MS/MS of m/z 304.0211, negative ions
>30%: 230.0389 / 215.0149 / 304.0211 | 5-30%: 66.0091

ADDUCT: [M-H]-
CANDIDATE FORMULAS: C13H6ClF2N5 (+1.3 ppm), C13H11N3O2S2 (-2.9 ppm), C7H7F4N3O6 (+4.2 ppm), C8H14F2NO5PS (-4.8 ppm), C10H13Cl2N5S (+4.9 ppm); 31 CHNOPSFCl formulas within 5 ppm
FORMULA: C13H11N3O2S2
FRAGMENTS: 230.0389 C11H8N3OS-; 215.0149 C10H5N3OS-
SMILES: n1c(-c2ccc(OC)cc2)csc1N1C(=O)CNC1=S
NAME: 3-[4-(4-methoxyphenyl)-1,3-thiazol-2-yl]-2-thioxoimidazolidin-4-one
INSTRUMENT: Orbitrap ID-X
COLLISION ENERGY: NCE 20/30/60 merged
